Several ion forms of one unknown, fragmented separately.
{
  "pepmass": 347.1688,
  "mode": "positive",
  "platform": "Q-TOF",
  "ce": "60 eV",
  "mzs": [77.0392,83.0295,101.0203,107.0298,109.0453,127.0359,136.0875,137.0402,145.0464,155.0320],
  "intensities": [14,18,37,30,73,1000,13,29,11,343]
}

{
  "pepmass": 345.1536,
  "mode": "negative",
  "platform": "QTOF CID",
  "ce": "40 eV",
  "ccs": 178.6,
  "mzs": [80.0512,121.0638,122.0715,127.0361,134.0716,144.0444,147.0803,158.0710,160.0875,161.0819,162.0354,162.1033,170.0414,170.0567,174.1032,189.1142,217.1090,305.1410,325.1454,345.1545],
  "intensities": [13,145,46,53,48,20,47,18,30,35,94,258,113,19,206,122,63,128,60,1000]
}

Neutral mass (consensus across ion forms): 346.1615 from 347.1688 as [M+H]+, 346.1609 from 345.1536 as [M-H]-
{"formula": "C18H20F2N4O", "fragments": "from the [M-H]- precursor, 305.1410 C18H17N4O-; 217.1090 C11H13N4O-; 189.1142 C10H13N4-; 174.1032 C10H12N3-; 162.1033 C9H12N3-", "smiles": "O=C(c1cccc(C(F)F)c1)N1CCCC(c2n[nH]c(C3CC3)n2)C1", "name": "3-(5-cyclopropyl-1H-1,2,4-triazol-3-yl)-1-[3-(difluoromethyl)benzoyl]piperidine"}
